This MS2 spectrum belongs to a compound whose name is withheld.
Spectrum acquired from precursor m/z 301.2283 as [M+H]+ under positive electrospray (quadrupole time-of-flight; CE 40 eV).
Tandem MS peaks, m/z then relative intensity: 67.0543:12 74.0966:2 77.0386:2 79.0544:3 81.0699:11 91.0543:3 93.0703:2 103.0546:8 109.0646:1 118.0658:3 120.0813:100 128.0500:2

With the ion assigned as [M+H]+, the free molecule has mass 301.2283 - 1.0073 = 300.2210.
Neutral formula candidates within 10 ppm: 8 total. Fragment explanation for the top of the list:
C16H29FN2O2 -0.9 ppm, 20%
C19H28N2O +2.9 ppm, 99%
C12H25FN8 +8.0 ppm, 91%
C16H32N2OS -8.4 ppm, 20%
Given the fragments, C19H28N2O is the most plausible formula (+2.9 ppm; RDBE 7).
How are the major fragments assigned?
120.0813 C8H10N+, loss of C11H19NO
103.0546 C8H7+, loss of C11H22N2O
91.0543 C7H7+, loss of C12H22N2O; benzyl/tropylium
81.0699 C6H9+, loss of C13H20N2O
67.0543 C5H7+, loss of C14H22N2O
Fragmentation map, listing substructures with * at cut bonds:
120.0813 *NCC(*)c1ccccc1
103.0546 *CC(*)c1ccccc1
91.0543 *C(*)c1ccccc1
81.0699 *CC1C=CCC1
Match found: C19H28N2O / CCN(CC)C(CNC(=O)CC1C=CCC1)c1ccccc1
